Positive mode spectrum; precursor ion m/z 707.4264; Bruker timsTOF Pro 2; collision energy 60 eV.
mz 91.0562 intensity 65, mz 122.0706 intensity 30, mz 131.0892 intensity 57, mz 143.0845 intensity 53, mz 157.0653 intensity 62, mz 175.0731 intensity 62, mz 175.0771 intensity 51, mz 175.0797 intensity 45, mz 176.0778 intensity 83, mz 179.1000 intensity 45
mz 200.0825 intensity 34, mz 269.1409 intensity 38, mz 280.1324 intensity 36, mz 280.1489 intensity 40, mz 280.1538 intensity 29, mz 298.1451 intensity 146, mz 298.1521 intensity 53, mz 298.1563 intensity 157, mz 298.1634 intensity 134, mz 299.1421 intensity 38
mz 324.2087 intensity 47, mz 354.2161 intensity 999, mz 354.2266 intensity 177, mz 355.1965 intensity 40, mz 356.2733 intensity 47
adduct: [2M+H]+
formula: C21H27N3O2
fragments: 354.2161 C21H28N3O2+, 324.2087 C20H26N3O+, 298.1563 C17H20N3O2+, 175.0771 C11H11O2+, 157.0653 C11H9O+, 143.0845 C11H11+, 91.0562 C7H7+
smiles: CC(C)Cn1ncc(NC(=O)c2cccc(C3CCOC3)c2)c1C1CC1
